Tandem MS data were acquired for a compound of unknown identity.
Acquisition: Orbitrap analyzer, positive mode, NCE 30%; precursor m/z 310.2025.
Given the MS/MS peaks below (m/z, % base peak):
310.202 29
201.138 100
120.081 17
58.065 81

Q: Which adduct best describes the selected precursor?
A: [M+H]+
Q: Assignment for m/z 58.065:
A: C3H8N+
Q: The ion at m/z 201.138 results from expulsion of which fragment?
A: C5H7N3
Q: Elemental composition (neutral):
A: C18H23N5
Q: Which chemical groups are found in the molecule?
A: tertiary amine, aniline nitrogen, benzene ring, pyrrolidine
Q: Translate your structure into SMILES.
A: c1ccc(N2CC3CN(Cc4nnc5n4CCC5)CC3C2)cc1
